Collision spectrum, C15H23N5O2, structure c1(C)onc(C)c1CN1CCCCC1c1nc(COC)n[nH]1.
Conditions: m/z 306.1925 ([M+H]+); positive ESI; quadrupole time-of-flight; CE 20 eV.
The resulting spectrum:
68.050,2%;84.082,13%;110.061,32%;114.067,7%;193.134,14%;195.124,14%;197.140,100%;209.141,6%;306.193,32%
CCS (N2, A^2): 173.4
